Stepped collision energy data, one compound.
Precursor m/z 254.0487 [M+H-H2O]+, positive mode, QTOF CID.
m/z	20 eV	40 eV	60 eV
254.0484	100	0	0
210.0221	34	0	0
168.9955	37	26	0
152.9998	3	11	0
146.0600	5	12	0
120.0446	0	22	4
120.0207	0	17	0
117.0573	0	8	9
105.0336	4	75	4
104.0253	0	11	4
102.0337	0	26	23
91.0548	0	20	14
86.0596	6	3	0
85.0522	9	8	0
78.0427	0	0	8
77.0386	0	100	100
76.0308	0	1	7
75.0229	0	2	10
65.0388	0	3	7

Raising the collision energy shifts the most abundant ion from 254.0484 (C11H12NO4S+) to 77.0386 (C6H5+).
{"formula": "C11H13NO5S", "smiles": "O=C(O)c1ccccc1S(=O)(=O)N1CCOCC1"}
